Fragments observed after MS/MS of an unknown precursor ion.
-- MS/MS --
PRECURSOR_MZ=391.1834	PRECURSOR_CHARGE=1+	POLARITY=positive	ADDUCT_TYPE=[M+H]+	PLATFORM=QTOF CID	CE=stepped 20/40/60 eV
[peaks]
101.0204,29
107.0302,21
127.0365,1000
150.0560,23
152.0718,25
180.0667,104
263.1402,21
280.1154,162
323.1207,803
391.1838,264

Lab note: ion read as [M+H]+, so M = 391.1834 - 1.0073 = 390.1761 Da.
Accurate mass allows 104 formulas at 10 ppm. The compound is C21H24F2N2O3 (+1.6 ppm, 10 rings plus double bonds).
The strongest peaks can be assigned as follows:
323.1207 C16H17F2N2O3+, loss of C5H8
180.0667 C9H10NO3+, loss of C12H15F2N
127.0365 C7H5F2+, loss of C14H20N2O3
Proposed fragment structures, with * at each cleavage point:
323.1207 *N(Cc1cc(F)ccc1F)C(=O)c1coc(C2CCOCC2)n1
180.0667 *C(=O)c1coc(C2CCOCC2)n1
127.0365 *Cc1cc(F)ccc1F
Structure: O=C(c1coc(C2CCOCC2)n1)N(Cc1cc(F)ccc1F)C1CCCC1 (C21H24F2N2O3).
